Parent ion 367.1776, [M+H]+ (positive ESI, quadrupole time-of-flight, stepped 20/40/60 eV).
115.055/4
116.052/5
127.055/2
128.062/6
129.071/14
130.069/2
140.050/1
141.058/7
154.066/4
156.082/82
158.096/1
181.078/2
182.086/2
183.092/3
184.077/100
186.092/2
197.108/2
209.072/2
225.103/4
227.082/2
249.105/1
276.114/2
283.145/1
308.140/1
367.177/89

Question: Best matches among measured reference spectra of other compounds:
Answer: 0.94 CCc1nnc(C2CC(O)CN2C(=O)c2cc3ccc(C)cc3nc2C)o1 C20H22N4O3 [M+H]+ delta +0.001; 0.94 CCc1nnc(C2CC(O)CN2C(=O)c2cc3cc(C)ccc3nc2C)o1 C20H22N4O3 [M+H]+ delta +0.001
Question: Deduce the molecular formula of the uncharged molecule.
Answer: C20H22N4O3
Question: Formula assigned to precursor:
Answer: C20H23N4O3+
Question: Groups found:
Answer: amide, methoxy, benzene ring, pyridine, pyrrolidine
Question: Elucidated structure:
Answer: COC1CC(c2nnc(C)o2)N(C(=O)c2cc3cc(C)ccc3nc2C)C1
Question: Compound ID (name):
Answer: 3-[(2R,4S)-4-methoxy-2-(5-methyl-1,3,4-oxadiazol-2-yl)pyrrolidine-1-carbonyl]-2,6-dimethylquinoline
